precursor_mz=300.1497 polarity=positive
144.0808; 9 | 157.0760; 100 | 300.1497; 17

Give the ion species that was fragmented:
[M+H]+
Which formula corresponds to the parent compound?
C20H17N3
Determine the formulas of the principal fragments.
157.0760 C10H9N2+, 144.0808 C10H10N+
Annotated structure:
c1ccc2nc(CNCc3ccc4ccccc4n3)ccc2c1
Common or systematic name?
bis(quinolylmethyl)amine
Which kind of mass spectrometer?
Orbitrap ID-X
CE:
NCE 20
